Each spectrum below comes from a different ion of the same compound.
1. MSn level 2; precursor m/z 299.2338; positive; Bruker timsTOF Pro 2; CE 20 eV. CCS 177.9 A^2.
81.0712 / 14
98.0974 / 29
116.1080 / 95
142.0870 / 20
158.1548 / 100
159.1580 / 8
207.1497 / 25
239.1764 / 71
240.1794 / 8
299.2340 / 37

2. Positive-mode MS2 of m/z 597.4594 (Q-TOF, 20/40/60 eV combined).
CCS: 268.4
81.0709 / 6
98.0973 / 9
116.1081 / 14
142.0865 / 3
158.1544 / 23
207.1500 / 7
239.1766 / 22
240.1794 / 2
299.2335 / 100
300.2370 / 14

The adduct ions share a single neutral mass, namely 298.2265 from 299.2338 as [M+H]+, 298.2261 from 597.4594 as [2M+H]+.
Q: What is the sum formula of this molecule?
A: C16H30N2O3
Q: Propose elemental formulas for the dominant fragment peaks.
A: from the [2M+H]+ precursor, 299.2335 C16H31N2O3+; 239.1766 C13H23N2O2+; 158.1544 C9H20NO+; 116.1081 C6H14NO+; 98.0973 C6H12N+
Q: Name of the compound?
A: 3-(3-methoxycyclopentyl)-1-[4-(propan-2-yloxy)cyclohexyl]urea
Q: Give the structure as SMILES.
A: COC1CCC(NC(=O)NC2CCC(OC(C)C)CC2)C1
